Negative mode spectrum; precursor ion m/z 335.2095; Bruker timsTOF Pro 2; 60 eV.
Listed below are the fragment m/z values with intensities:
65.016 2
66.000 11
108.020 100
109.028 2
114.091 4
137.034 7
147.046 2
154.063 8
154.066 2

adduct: [M-H]-
candidate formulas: C10H28N10OS (-0.1 ppm), C17H28N4O3 (+1.9 ppm), C11H29N8O2P (+5.0 ppm); 19 CHNOPSFCl formulas within 10 ppm
formula: C17H28N4O3
precursor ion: C17H27N4O3-
fragments: 154.063 C6H8N3O2-, 137.034 C6H5N2O2-, 108.020 C4H2N3O-
smiles: CCOC(=O)c1cnn(C2CCN(C(=O)CCC(C)C)CC2)c1N
name: ethyl 5-amino-1-[1-(4-methylpentanoyl)piperidin-4-yl]-1H-pyrazole-4-carboxylate
